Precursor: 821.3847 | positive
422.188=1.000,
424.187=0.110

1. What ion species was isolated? [2M+Na]+
2. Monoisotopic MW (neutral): 399.1980
3. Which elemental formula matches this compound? C22H29N3O2S
4. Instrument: Bruker timsTOF Pro 2
5. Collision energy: 40 eV
6. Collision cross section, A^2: 285.1
